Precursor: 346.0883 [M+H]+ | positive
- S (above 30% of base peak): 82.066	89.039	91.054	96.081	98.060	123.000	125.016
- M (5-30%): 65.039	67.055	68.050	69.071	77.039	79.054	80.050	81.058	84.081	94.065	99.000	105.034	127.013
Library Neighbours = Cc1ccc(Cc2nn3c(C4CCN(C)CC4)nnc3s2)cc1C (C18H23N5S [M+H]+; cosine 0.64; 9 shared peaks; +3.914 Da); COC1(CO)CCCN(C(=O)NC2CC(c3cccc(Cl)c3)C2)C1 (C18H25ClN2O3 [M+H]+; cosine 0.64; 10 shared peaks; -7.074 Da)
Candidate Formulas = C15H20ClNO4S (+2.5 ppm), C11H10F3N7O3 (+3.8 ppm), C9H18F2N5O3PS (-7.5 ppm); 90 CHNOPSFCl formulas within 10 ppm
Formula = C15H20ClNO4S
Fragments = 125.016 C7H6Cl+, 123.000 C7H4Cl+, 105.034 C7H5O+, 98.060 C5H8NO+, 96.081 C6H10N+, 91.054 C7H7+, 89.039 C7H5+, 82.066 C5H8N+
Groups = methoxy, sulfonamide, benzene ring, morpholine, aryl chloride
Smiles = COCc1cc(Cl)cc(S(=O)(=O)N2CCOC3(CCC3)C2)c1
Instrument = Bruker timsTOF Pro 2
Collision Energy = 60 eV
Ccs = 175.5
